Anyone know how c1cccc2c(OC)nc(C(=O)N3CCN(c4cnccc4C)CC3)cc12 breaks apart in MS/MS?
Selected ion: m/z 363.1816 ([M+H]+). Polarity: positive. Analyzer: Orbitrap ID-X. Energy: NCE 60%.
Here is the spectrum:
Dominant	176.0707, 143.0365 [C9H5NO+]
Intermediate	158.0600 [C10H8NO+]
Minor	131.0491
